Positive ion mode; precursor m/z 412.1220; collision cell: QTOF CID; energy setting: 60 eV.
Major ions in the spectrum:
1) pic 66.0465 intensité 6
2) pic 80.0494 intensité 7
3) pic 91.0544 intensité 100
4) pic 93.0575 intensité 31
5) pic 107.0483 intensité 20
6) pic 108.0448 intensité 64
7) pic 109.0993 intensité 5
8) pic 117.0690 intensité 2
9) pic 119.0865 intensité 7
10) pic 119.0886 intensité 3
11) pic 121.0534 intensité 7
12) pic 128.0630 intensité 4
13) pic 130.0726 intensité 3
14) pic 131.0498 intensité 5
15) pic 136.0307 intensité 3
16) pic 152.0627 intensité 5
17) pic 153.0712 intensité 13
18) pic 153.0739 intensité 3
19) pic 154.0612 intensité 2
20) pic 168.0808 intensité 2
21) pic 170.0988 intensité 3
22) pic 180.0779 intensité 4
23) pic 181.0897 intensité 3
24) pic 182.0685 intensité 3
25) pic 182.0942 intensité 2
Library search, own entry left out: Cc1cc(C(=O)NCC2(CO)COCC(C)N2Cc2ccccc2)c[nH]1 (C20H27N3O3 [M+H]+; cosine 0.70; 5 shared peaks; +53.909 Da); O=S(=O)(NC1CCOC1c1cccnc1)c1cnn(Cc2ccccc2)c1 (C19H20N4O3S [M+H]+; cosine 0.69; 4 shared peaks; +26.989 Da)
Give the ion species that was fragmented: [M+H]+
Identify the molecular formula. C22H21NO5S
What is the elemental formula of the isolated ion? C22H22NO5S+
What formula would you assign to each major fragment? 108.0448 C6H6NO+; 107.0483 C7H7O+; 93.0575 C6H7N+; 91.0544 C7H7+; 80.0494 C5H6N+
Class-specific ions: 91.0544 = benzyl/tropylium
Equivalents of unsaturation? 13
Which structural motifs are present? carboxylic acid; aniline nitrogen; sulfonamide; benzene ring
Any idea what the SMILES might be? O=C(O)CCc1ccc(S(=O)(=O)Nc2ccc(OCc3ccccc3)cc2)cc1
